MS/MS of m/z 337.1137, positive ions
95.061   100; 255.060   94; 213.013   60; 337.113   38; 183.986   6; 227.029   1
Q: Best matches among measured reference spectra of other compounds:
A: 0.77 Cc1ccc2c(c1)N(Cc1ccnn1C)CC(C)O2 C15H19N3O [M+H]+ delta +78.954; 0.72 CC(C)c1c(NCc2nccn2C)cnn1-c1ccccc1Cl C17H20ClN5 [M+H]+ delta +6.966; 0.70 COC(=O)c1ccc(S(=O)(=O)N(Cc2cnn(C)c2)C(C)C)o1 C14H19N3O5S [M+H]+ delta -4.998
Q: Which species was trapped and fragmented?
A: [M+H]+
Q: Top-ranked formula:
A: C15H17FN4O2S
Q: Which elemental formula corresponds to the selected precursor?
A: C15H18FN4O2S+
Q: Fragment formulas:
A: 255.060 C11H12FN2O2S+, 213.013 C8H6FN2O2S+, 183.986 C7H3FNO2S+
Q: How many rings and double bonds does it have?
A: 9
Q: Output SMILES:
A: CCCN(Cc1cnn(C)c1)S(=O)(=O)c1cccc(F)c1C#N
Q: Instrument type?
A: Bruker timsTOF Pro 2
Q: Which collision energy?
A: 20 eV
Q: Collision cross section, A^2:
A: 170.5
